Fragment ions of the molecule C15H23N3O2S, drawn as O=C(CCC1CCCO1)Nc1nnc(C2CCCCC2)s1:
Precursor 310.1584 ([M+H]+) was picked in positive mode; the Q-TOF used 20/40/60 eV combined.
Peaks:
- HIGH, above 30% of base peak: 310.159 [C15H24N3O2S+] 231.125 184.091 [C8H14N3S+] 127.076 [C7H11O2+] 85.051 [C4H7NO+]
- MID, 5-30%: 213.114 91.055 [C7H7+] 85.029 [C4H5O2+] 81.070 [C6H9+] 79.055 [C6H7+] 75.001
- LOW, below 5%: 147.081 142.069 129.071 109.065 [C7H9O+] 102.012 [C2H4N3S+] 83.086 [C6H11+] 81.034 [C5H5O+]
Collision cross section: 175.6
